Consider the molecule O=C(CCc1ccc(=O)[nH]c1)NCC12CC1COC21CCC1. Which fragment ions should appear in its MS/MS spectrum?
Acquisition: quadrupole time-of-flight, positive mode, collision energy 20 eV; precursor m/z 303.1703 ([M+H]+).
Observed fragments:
# DOMINANT, over 30%
119.086 / 136.113 / 150.056 / 167.082 / 285.161 / 303.171
# INTERMEDIATE, 5 to 30%
91.055 / 93.071 / 95.086 / 107.086 / 108.045 / 109.102 / 137.097 / 154.123 / 179.083 / 273.161
Ion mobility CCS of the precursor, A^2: 171.0
